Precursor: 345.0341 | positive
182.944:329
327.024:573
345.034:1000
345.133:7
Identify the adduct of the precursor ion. [M+H]+. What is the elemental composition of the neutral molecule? C15H13BrN4O. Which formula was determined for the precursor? C15H14BrN4O+. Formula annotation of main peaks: 327.024 C15H12BrN4+, 182.944 C7H4BrO+. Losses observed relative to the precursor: H2O (water) to 327.024. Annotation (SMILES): CCc1nc2c(NC(=O)c3ccccc3Br)cccn2n1. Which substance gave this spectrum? 2-BROMO-N-{2-ETHYL-[1,2,4]TRIAZOLO[1,5-A]PYRIDIN-8-YL}BENZAMIDE. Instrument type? Orbitrap ID-X. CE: 20% (normalized).
